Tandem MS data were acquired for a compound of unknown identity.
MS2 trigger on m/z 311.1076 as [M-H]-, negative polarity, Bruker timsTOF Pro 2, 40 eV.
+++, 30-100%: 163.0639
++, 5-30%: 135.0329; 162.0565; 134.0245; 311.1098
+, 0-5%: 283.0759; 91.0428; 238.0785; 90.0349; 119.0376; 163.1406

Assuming [M-H]-, subtracting the adduct gives 311.1076 + 1.0073 = 312.1149 Da for the neutral.
Mass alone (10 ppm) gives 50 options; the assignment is C14H20N2O4S, error +1.6 ppm, RDBE 6.
Explaining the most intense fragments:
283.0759 C12H15N2O4S-, loss of ethylene (C2H4)
163.0639 C9H9NO2-, loss of C5H10NO2S
162.0565 C9H8NO2-, loss of C5H11NO2S
135.0329 C7H5NO2-, loss of C7H14NO2S
134.0245 C7H4NO2-, loss of C7H15NO2S
Q: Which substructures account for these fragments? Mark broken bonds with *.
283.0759 *OC(=O)c1ccc(NS(=O)(=O)N2CCCCC2)cc1
163.0639 *Nc1ccc(C(=O)OCC)cc1
162.0565 *Nc1ccc(C(=O)OCC)cc1
135.0329 *Nc1ccc(C(=O)O*)cc1
Taken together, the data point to CCOC(=O)c1ccc(NS(=O)(=O)N2CCCCC2)cc1 (C14H20N2O4S).
